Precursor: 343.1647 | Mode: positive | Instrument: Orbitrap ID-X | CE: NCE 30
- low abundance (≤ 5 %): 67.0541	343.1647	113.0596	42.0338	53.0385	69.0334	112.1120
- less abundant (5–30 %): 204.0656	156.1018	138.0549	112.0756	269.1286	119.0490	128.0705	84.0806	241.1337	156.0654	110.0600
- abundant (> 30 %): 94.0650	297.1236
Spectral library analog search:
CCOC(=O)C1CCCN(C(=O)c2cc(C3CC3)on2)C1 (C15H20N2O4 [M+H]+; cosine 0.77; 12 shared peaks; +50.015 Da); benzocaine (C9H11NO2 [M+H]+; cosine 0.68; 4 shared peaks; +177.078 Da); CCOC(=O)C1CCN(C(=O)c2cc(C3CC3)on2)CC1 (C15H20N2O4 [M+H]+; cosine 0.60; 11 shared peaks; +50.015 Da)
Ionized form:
[M+H]+
What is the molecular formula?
C19H22N2O4
What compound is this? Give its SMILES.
CCOC(=O)C1CCCN(C(=O)c2cc(-c3ccc(C)cc3)on2)C1
